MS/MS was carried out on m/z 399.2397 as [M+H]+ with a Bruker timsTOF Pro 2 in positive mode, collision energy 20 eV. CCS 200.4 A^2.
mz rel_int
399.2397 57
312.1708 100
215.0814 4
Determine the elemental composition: C22H30N4O3. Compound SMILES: c1cccc(OC)c1-n1ncc(C(=O)N2CCCCC2CN2CCOCC2)c1C. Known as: 4-({1-[1-(2-methoxyphenyl)-5-methyl-1H-pyrazole-4-carbonyl]piperidin-2-yl}methyl)morpholine.
